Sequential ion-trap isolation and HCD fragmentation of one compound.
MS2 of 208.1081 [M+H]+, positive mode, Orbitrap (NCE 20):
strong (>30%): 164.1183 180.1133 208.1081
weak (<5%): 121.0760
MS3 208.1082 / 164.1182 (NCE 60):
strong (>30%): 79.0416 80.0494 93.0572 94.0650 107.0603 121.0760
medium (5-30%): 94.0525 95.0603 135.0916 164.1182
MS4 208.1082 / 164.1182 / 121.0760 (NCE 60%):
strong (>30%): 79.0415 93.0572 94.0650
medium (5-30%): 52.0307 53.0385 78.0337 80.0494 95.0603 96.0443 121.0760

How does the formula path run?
C10H14N3O2+, minus CO2 gives C9H14N3+, minus C2H5N gives C7H9N2+
{"formula": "C10H13N3O2", "smiles": "C(=O)(O)c1cc(N2CCNCC2)ccn1"}
